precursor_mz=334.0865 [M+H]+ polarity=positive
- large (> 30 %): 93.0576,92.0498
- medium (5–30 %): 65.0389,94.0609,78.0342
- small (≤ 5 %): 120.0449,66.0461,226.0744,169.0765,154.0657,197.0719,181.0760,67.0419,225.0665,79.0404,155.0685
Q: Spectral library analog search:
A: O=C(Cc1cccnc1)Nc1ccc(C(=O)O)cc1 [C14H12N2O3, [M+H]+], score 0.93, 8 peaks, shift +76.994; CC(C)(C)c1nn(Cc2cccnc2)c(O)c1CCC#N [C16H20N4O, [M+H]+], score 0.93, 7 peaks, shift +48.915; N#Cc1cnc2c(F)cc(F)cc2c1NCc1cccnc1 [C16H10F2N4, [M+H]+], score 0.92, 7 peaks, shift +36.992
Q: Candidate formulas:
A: C15H15N3O4S (+2.7 ppm), C10H21FNO6PS (-5.7 ppm), C14H14F3NO5 (-9.6 ppm); 77 CHNOPSFCl formulas within 10 ppm
Q: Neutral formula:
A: C15H15N3O4S
Q: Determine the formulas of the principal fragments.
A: 93.0576 C6H7N+; 92.0498 C6H6N+; 78.0342 C5H4N+
Q: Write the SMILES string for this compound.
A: CN(C)S(=O)(=O)c1ccc2c(c1)oc(=O)n2Cc1ccccn1
Q: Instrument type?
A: Bruker timsTOF Pro 2
Q: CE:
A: 60 eV
Q: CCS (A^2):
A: 180.5
